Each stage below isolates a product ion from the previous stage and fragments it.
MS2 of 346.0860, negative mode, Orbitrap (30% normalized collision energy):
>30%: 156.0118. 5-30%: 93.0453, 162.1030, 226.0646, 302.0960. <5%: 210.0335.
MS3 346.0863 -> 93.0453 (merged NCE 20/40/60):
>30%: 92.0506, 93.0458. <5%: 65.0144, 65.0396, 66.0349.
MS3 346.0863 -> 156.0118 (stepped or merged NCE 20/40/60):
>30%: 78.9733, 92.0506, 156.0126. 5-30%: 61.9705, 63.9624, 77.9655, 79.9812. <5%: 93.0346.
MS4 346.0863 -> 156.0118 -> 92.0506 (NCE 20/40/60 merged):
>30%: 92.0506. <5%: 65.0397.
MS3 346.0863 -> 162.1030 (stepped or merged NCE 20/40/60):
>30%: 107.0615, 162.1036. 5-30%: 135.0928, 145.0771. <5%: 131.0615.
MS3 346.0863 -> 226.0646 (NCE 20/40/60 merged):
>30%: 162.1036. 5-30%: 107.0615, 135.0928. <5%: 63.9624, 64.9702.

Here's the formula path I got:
C16H16N3O4S- -(C11H11NO4S)-> C5H5N2-
C16H16N3O4S- -(C10H10N2O2)-> C6H6NO2S- -(O2S)-> C6H6N-
C16H16N3O4S- -(C7H4O4S)-> C9H12N3-
C16H16N3O4S- -(C7H4O2)-> C9H12N3O2S-
1. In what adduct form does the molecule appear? [M-H]-
2. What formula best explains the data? C16H17N3O4S
3. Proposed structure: Cc1ncc2c(n1)CCC(NS(=O)(=O)c1cccc(C(=O)O)c1)C2
